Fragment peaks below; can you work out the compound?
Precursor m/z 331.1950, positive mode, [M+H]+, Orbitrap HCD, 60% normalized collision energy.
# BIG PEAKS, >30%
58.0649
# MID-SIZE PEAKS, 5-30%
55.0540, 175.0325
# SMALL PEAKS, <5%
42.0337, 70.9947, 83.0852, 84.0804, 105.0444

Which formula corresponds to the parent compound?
C18H26N4S
Can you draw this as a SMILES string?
CC1(C)CC(NCc2csc(-c3ccccn3)n2)CC(C)(C)N1
